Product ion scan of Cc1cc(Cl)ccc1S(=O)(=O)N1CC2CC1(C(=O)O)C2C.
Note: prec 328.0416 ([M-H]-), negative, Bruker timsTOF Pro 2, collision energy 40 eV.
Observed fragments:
high, above 30% of base peak: 203.990
mid, 5-30%: 188.978 170.968 140.027 125.016
low, below 5%: 141.010
Collision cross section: 180.4
